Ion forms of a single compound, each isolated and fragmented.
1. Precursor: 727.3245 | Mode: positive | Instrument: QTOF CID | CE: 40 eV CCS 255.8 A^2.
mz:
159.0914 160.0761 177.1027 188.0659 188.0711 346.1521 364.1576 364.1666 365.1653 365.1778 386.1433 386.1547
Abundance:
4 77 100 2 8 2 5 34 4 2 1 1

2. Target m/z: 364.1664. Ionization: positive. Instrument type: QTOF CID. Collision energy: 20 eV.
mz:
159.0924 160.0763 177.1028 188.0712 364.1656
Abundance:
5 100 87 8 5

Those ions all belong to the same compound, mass 363.1586 from 727.3245 as [2M+H]+, 363.1591 from 364.1664 as [M+H]+.
1. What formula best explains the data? C21H21N3O3
2. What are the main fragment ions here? from the [M+H]+ precursor, 188.0712 C11H10NO2+; 177.1028 C10H13N2O+; 160.0763 C10H10NO+; 159.0924 C10H11N2+
3. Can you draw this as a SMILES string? c1cc(OC)cc2c(CC(=O)Nc3ccccc3N3CCCC3=O)c[nH]c12
